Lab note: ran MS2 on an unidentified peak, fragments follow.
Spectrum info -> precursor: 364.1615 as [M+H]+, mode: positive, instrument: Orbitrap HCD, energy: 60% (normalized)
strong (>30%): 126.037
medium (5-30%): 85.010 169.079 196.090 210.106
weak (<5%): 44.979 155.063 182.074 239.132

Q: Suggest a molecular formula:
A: C17H25N5S2
Q: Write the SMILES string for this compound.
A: CSc1nc(C)c(C)c(N2CCN(Cc3sc(C)nc3C)CC2)n1
